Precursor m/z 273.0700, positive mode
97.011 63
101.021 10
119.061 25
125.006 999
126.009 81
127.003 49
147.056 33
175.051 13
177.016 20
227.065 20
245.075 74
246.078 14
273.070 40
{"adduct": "[M+H]+", "formula": "C14H12N2O2S", "precursor_ion": "C14H13N2O2S+", "groups": "amide, lactam, benzene ring, thiophene", "smiles": "c12ccccc1NC(=O)CN2C(=O)c1ccc(C)s1", "instrument": "Bruker timsTOF Pro 2", "collision_energy": "stepped 20/40/60 eV", "ccs": "158.5"}
